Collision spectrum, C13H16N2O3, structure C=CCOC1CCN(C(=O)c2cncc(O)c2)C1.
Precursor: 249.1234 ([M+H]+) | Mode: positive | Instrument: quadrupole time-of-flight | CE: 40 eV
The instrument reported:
68.0499 <9> (C4H6N+),
78.0342 <3> (C5H4N+),
94.0294 <16> (C5H4NO+),
95.0371 <43> (C5H5NO+),
96.0450 <46> (C5H6NO+),
108.0453 <3> (C6H6NO+),
109.0532 <4> (C6H7NO+),
122.0241 <8> (C6H4NO2+),
122.0608 <4> (C7H8NO+),
123.0562 <4> (C6H7N2O+),
124.0401 <100> (C6H6NO2+),
151.0509 <46> (C7H7N2O2+),
151.0878 <5> (C8H11N2O+),
165.0660 <4> (C8H9N2O2+),
207.0774 <15> (C10H11N2O3+),
249.1244 <2> (C13H17N2O3+)
Collision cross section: 162.8
